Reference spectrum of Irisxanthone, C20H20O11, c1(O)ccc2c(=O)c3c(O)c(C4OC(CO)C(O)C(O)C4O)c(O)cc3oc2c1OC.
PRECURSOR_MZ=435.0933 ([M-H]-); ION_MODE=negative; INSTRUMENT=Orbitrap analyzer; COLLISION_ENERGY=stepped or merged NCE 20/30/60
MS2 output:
- over 30%: 272.0315 315.0494 435.0912
- 5 to 30%: 258.0159 259.0238 271.0237 345.0594
- up to 5%: 283.0238
